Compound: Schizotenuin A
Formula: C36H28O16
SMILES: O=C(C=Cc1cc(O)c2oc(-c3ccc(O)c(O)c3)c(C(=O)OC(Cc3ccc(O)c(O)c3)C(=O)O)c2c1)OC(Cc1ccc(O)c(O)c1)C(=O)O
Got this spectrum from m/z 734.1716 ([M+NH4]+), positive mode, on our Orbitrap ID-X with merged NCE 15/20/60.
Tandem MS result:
# M/Z|Intensity
139.039|4
237.055|6
265.049|12
275.034|8
293.045|12
321.039|100
339.050|11
519.092|18
